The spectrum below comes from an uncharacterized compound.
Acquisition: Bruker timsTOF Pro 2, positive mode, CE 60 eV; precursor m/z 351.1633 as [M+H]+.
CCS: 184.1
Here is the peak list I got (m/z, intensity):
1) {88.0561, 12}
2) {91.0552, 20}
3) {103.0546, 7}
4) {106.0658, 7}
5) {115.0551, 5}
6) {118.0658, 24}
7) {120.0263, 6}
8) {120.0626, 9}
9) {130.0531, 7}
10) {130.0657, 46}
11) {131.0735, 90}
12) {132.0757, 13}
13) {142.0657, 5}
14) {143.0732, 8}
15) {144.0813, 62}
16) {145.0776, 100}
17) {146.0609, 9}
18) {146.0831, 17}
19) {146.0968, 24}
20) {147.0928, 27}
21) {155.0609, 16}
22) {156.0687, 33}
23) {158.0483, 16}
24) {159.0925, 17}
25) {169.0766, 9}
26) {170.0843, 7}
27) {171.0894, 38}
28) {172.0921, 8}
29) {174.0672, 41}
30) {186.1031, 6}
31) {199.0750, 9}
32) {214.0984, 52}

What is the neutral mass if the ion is [M+H]+? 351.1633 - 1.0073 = 350.1560 Da.
Candidates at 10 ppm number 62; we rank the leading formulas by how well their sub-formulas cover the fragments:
C17H20F2N4O2 +1.7 ppm, 100%
C12H18N10O3 -0.9 ppm, 98%
C10H20F2N10S -0.3 ppm, 97%
C10H17F3N10O +6.1 ppm, 92%
Alternative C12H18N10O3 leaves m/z 88.0561 unexplained; C17H20F2N4O2 annotates it as C4H7FN+.
Top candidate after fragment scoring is C17H20F2N4O2 at +1.7 ppm with RDBE 9.
Fragment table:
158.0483 C6H7FN2O2+, loss of C11H14FN2
156.0687 C10H8N2+, loss of C7H13F2N2O2
155.0609 C10H7N2+, loss of C7H14F2N2O2
145.0776 C6H10FN2O+, loss of C11H11FN2O
130.0657 C6H9FNO+, loss of C11H12FN3O
118.0658 C5H9FNO+, loss of C12H12FN3O
91.0552 C4H8FO+, loss of C13H13FN4O
With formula C17H20F2N4O2, the structure that explains the spectrum is N(C(=O)N1CCOCC(F)(F)C1)c1cc(C)n(-c2ccc(C)cc2)n1.
